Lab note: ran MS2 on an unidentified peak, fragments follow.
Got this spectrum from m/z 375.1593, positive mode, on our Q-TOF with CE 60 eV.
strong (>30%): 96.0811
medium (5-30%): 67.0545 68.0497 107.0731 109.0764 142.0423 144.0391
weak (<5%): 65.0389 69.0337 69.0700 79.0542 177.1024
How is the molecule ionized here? [M+H]+. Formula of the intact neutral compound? C19H23ClN4O2. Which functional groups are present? amide, secondary amine, benzene ring, aryl chloride. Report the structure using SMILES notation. Cc1ccc(NC(=O)CNC2(c3noc(C4CC4)n3)CCCC2)cc1Cl. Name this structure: N-(3-chloro-4-methylphenyl)-2-{[1-(5-cyclopropyl-1,2,4-oxadiazol-3-yl)cyclopentyl]amino}acetamide.
